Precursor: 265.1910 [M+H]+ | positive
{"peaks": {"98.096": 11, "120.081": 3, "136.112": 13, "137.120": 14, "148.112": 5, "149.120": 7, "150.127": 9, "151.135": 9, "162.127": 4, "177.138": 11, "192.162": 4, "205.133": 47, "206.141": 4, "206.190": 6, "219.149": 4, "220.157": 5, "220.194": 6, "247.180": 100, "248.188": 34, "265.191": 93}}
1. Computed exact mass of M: 264.1838
2. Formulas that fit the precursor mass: C15H24N2O2 (-0.2 ppm), C8H24N8S (-2.8 ppm), C12H25FN2O3 (-4.5 ppm); 4 CHNOPSFCl formulas within 5 ppm
3. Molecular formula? C15H24N2O2
4. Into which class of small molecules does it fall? Alkaloids and derivatives > Lupin alkaloids > Matrine alkaloids
5. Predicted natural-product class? Alkaloids; Lysine alkaloids; Quinolizidine alkaloids
6. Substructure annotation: lactam, piperidine
7. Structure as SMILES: O=C1CCCC2C3CCC[N+]4([O-])CCCC(CN12)C34
8. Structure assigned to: Oxysophoridine
9. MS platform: Orbitrap ID-X
10. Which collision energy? NCE 45
